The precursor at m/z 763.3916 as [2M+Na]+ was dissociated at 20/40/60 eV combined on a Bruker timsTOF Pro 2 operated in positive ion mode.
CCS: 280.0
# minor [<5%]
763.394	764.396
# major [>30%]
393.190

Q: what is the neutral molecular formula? C20H26N4O3.
